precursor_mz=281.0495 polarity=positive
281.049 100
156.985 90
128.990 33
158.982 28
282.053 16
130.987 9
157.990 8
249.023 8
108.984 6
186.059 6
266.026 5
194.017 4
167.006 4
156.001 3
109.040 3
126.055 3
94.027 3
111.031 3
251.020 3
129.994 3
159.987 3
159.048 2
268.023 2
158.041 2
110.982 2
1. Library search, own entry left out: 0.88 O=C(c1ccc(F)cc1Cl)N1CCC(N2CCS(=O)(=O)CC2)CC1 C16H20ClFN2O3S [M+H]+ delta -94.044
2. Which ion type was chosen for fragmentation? [M+H]+
3. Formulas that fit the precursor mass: C13H10ClFN2O2 (+2.6 ppm), C10H14Cl2F4 (+4.8 ppm), C6H12F3N2O5P (-4.9 ppm), C13H13ClN2OS (-5.3 ppm); 52 CHNOPSFCl formulas within 10 ppm
4. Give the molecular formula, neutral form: C13H10ClFN2O2
5. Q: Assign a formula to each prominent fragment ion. 249.023 C12H7ClFN2O+; 186.059 C11H7FN2+; 156.985 C7H3ClFO+; 128.990 C6H3ClF+; 108.984 C6H2Cl+
6. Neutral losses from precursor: CH4O (methanol) to 249.023
7. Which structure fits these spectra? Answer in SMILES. COc1ccc(NC(=O)c2cc(Cl)ccc2F)cn1
8. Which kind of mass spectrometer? Bruker timsTOF Pro 2
9. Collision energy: stepped 20/40/60 eV
10. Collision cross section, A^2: 160.3
